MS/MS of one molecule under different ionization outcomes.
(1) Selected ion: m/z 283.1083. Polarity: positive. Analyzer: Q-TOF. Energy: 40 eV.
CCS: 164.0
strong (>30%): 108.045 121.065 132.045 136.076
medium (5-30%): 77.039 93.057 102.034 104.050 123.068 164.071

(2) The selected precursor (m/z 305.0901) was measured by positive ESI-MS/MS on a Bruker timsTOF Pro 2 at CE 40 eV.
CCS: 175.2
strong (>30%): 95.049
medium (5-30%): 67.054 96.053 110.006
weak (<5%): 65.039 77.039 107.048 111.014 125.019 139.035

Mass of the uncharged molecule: 282.1010 from 283.1083 as [M+H]+, 282.1009 from 305.0901 as [M+Na]+.
Formula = C16H14N2O3
Fragments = from the [M+H]+ precursor, 136.076 C8H10NO+, 132.045 C8H6NO+, 108.045 C6H6NO+, 104.050 C7H6N+, 102.034 C7H4N+
Smiles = COc1ccc(NC(=O)COc2ccccc2C#N)cc1
